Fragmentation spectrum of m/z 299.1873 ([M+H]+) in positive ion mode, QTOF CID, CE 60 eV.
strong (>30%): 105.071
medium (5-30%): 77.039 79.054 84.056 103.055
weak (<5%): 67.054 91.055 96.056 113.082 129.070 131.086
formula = C17H22N4O
precursor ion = C17H23N4O+
fragments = 105.071 C8H9+, 103.055 C8H7+, 84.056 C3H6N3+, 79.054 C6H7+, 77.039 C6H5+
name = N-[(4-methyl-4H-1,2,4-triazol-3-yl)methyl]-1-(3-methylphenyl)cyclopentane-1-carboxamide
smiles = Cc1cccc(C2(C(=O)NCc3nncn3C)CCCC2)c1
